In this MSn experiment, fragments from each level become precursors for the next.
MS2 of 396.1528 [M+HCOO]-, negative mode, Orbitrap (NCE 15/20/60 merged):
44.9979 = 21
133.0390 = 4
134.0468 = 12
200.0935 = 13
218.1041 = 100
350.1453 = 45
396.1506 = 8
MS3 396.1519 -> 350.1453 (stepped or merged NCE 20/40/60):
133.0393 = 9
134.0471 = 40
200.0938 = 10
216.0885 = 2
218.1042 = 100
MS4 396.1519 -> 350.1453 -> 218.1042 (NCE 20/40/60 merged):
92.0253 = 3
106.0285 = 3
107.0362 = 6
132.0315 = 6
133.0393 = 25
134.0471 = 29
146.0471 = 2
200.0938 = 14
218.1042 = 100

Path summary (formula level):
C16H22N5O7- -(CH2O2)-> C15H20N5O5- -(C5H8O4)-> C10H12N5O-
So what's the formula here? C15H21N5O5
What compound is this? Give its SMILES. OCC1OC(n2cnc3c(NC4CCCC4O)ncnc32)C(O)C1O
Compound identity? N-2-Hydroxycyclopentyladenosine
